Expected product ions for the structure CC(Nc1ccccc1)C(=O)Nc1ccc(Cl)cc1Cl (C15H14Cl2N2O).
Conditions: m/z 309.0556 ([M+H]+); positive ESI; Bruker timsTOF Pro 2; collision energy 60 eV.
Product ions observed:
77.0381	33	C6H5+
78.0467	6	C6H6+
79.0540	9	C6H7+
91.0536	9	C7H7+
92.0495	6	C6H6N+
93.0580	11	C6H7N+
93.0702	6
103.0543	12	C8H7+
104.0473	3
117.0565	2	C8H7N+
118.0651	21	C8H8N+
120.0810	100	C8H10N+
CCS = 167.1
